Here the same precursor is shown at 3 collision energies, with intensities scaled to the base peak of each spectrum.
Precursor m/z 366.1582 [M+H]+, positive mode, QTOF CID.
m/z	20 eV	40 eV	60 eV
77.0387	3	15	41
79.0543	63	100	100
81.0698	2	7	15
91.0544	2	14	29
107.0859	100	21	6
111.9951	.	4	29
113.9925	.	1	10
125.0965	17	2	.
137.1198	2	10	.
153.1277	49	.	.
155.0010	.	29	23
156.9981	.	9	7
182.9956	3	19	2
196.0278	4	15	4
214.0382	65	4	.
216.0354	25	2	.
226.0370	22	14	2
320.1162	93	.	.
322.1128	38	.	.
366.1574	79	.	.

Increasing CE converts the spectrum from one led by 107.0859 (C8H11+) to one led by 79.0543 (C6H7+).
{"formula": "C18H24ClN3O3", "smiles": "CCOC1CC(N(C)C(=O)c2ncc(C(N)=O)cc2Cl)C12CCCC2", "name": "3-chloro-N2-{3-ethoxyspiro[3.4]octan-1-yl}-N2-methylpyridine-2,5-dicarboxamide"}
